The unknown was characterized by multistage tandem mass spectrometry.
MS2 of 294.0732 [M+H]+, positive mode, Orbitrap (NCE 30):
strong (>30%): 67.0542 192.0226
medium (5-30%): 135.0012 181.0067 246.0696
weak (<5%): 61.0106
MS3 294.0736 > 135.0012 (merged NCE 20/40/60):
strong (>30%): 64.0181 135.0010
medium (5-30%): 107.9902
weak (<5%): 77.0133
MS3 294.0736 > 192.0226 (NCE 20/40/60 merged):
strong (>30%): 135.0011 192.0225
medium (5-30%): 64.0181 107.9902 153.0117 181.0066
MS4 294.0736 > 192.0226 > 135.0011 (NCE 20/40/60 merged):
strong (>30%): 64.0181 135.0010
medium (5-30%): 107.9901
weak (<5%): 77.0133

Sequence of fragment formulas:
C13H16N3OS2+ -(C7H13NOS)-> C6H3N2S+
C13H16N3OS2+ -(C5H10S)-> C8H6N3OS+ -(C2H3NO)-> C6H3N2S+
1. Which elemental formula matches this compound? C13H15N3OS2
2. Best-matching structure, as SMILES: c1(C(=O)N2CCCC2CSC)ncnc2sccc12
